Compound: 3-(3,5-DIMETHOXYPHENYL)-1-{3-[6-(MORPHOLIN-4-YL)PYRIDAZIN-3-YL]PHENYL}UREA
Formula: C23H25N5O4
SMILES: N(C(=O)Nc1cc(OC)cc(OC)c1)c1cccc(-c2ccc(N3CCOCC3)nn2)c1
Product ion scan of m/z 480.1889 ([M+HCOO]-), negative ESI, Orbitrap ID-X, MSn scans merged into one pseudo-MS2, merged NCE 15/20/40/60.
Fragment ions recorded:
'41.9984' '4.1' / '94.0299' '12.5' / '95.0139' '3.1' / '108.0456' '2.1' / '122.0248' '7.1' / '137.0480' '81.4' / '152.0715' '100.0' / '255.1249' '78.2' / '434.1829' '54.2'
